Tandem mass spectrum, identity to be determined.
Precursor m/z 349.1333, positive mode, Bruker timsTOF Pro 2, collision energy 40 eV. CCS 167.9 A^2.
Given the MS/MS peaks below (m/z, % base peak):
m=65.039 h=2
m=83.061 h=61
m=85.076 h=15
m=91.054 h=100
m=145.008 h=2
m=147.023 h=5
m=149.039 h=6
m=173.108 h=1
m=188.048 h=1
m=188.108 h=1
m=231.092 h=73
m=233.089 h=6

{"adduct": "[M+H]+", "neutral_mass": "348.1256", "precursor_ion": "C16H21N4O3S+", "fragments": "91.054 C7H7+, 85.076 C4H9N2+, 83.061 C4H7N2+", "diagnostic_ions": "91.054 = benzyl/tropylium", "formula": "C16H20N4O3S", "rdbe": "9", "groups": "amide; sulfonamide; benzene ring; piperazine; imidazole", "smiles": "Cn1cnc(S(=O)(=O)N2CCN(C(=O)Cc3ccccc3)CC2)c1"}
